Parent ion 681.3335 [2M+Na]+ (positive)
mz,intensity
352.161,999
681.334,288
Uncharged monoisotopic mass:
329.1715
Formula:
C16H22F3N3O
Annotated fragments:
352.161 C16H22F3N3NaO+
MS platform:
Bruker timsTOF Pro 2
Collision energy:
20 eV
Collision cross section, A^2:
255.8
